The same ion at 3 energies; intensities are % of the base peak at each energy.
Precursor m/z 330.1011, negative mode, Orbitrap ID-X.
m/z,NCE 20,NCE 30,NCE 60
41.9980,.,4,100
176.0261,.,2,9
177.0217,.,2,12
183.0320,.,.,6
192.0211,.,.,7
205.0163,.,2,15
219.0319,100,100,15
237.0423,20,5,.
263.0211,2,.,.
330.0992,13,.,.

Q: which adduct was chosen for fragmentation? [M-H]-. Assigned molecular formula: C17H18ClN3O2. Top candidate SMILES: O=C(Cn1cnc(-c2ccc(Cl)cc2)cc1=O)NC1CCCC1.
